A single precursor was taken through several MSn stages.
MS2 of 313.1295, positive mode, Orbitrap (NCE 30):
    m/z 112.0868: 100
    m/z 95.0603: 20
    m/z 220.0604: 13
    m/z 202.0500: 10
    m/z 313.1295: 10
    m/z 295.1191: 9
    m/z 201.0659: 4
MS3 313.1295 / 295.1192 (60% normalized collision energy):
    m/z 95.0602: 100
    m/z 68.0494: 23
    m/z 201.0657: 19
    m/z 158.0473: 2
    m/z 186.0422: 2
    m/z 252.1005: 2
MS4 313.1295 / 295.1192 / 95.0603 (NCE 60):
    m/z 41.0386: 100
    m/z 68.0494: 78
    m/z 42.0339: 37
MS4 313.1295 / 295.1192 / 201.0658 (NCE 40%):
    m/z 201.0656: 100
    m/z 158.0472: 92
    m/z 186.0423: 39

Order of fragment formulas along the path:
C16H17N4O3+, minus H2O gives C16H15N4O2+, minus C11H8N2O2 gives C5H7N2+
C16H17N4O3+, minus H2O gives C16H15N4O2+, minus C5H6N2 gives C11H9N2O2+
1. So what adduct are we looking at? [M+H]+
2. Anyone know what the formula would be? C16H16N4O3
3. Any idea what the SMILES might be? COc1ccc2c(=O)c(C(=O)NCCc3cnc[nH]3)c[nH]c2c1
